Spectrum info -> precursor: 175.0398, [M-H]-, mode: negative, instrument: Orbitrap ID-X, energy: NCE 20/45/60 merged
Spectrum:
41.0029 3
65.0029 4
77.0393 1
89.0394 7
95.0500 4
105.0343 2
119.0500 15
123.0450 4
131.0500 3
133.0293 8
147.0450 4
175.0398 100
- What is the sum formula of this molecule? C10H8O3
- Identify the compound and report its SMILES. Cc1cc(=O)oc2cc(O)ccc12
- Name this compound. 4-methylumbelliferone
